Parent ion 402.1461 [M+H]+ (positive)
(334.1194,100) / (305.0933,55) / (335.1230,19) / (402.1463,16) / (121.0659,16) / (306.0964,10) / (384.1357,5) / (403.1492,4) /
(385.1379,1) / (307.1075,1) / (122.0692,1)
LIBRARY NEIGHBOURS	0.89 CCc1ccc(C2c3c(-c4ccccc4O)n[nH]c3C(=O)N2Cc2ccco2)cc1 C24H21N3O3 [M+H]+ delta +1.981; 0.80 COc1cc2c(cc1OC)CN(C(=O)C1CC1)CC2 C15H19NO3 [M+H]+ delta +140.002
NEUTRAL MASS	401.1376
CANDIDATE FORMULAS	C13H28N3O7PS (+0.7 ppm), C23H19N3O4 (+3.2 ppm), C14H29Cl2N5O2S (-7.7 ppm); 140 CHNOPSFCl formulas within 10 ppm
FORMULA	C23H19N3O4
SMILES	COc1cccc(C2c3c(-c4ccccc4O)n[nH]c3C(=O)N2Cc2ccco2)c1
INSTRUMENT	Bruker timsTOF Pro 2
COLLISION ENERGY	20 eV
CCS	194.6
